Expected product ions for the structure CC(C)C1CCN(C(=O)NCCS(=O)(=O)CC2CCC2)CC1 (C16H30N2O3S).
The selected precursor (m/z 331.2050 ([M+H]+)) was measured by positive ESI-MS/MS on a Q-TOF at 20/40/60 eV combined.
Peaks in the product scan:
mz,intensity,formula
69.0706,2,C5H9+
83.0862,2,C6H11+
98.0968,5,C6H12N+
109.1015,2,C8H13+
112.0764,9,C6H10NO+
112.1127,9,C7H14N+
126.1281,3,C8H16N+
128.1440,8,C8H18N+
154.1233,100,C9H16NO+
331.2056,53,C16H31N2O3S+
Collision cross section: 183.0
